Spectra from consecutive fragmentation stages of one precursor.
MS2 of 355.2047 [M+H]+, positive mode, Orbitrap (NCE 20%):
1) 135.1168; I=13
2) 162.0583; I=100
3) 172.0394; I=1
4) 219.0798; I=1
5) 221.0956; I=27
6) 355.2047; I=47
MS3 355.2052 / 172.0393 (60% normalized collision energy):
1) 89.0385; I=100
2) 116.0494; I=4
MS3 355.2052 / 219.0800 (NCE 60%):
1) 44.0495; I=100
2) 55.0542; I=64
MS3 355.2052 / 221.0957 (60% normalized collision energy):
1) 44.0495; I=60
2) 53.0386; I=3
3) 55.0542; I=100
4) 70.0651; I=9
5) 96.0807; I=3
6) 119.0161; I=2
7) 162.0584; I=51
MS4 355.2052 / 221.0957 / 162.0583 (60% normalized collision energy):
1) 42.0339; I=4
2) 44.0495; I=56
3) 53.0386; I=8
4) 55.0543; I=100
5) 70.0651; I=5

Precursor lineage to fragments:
C18H31N2O3S+, minus C10H16 gives C8H15N2O3S+
C18H31N2O3S+, minus C10H14 gives C8H17N2O3S+, minus C2H5NO gives C6H12NO2S+
Question: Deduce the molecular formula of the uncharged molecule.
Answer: C18H30N2O3S
Question: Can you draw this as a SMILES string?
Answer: CN(CC(=O)N(C)C1C2CC3CC(C2)CC1C3)C1CCS(=O)(=O)C1
